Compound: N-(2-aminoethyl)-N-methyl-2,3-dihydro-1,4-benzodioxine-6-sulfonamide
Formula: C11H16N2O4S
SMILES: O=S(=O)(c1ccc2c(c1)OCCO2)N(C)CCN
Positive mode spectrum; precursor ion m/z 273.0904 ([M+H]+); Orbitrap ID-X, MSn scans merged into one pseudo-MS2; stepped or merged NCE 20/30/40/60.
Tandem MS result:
++, 5-30%: m/z 55.0178
+++, >30%: m/z 256.0641 [C11H14NO4S+] / 199.0062 [C8H7O4S+] / 107.0128 [C6H3O2+] / 163.0503 / 273.0911 [C11H17N2O4S+] / 153.0547 / 44.0495 [C2H6N+]
